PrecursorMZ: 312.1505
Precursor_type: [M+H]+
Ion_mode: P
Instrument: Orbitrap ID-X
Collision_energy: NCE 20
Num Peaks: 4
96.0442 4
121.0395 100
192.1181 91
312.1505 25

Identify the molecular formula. C18H18FN3O
What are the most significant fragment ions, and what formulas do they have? 192.1181 C12H15FN+; 121.0395 C6H5N2O+; 96.0442 C5H6NO+
Deduced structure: O=C(Nc1ccncc1)N1CCC(=Cc2ccccc2F)CC1
